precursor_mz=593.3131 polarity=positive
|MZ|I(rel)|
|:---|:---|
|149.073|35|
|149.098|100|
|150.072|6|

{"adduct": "[2M+H]+", "formula": "C18H20N2O2", "precursor_ion": "C36H41N4O4+", "smiles": "COc1ccc(C)cc1C(C)Nc1ccc2c(c1)C(=O)NC2", "instrument": "Bruker timsTOF Pro 2", "collision_energy": "60 eV", "ccs": "238.6"}
